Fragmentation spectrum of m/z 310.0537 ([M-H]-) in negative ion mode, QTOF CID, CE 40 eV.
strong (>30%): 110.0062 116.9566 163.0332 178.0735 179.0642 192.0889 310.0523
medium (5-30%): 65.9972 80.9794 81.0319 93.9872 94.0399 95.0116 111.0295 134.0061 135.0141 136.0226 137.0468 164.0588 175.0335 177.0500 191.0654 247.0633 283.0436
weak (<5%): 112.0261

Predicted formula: C12H14ClN5OS. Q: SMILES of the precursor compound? O=C(c1c[nH]nn1)N1CCN(Cc2ccc(Cl)s2)CC1.
